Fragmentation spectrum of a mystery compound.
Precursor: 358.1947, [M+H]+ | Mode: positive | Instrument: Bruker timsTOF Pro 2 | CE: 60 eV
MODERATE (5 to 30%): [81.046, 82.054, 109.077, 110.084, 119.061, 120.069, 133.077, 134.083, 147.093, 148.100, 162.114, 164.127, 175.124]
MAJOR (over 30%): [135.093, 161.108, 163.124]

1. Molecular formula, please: C17H25F2N3O3
2. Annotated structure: CCn1ccnc1C(NC(=O)C(F)(F)C1(O)CCC1)C1CCOCC1
3. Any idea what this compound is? N-[(1-ethyl-1H-imidazol-2-yl)(oxan-4-yl)methyl]-2,2-difluoro-2-(1-hydroxycyclobutyl)acetamide
